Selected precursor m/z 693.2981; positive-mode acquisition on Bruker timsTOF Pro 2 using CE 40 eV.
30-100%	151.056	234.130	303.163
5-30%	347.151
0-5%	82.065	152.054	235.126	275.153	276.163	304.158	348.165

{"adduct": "[2M+H]+", "formula": "C17H19FN4O3", "fragments": "347.151 C17H20FN4O3+", "rdbe": "10", "smiles": "Cc1cc(C(=O)N2CCC(n3cc(C(=O)O)nn3)CC2)cc(C)c1F"}
